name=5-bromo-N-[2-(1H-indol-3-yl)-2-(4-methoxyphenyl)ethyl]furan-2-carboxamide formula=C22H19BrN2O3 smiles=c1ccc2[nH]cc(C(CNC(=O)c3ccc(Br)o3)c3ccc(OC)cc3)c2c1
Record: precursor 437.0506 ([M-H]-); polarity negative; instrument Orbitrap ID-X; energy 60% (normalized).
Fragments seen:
41.9979	56	CNO-
78.9181	100
220.0751	20
